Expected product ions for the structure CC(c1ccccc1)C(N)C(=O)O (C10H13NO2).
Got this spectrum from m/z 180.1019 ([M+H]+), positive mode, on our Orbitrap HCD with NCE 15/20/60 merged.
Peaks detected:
56.049 ... 4
57.033 ... 6
79.054 ... 12
91.054 ... 25
95.049 ... 3
107.049 ... 12
115.054 ... 30
117.070 ... 17
119.073 ... 3
134.096 ... 100
135.080 ... 7
180.102 ... 13
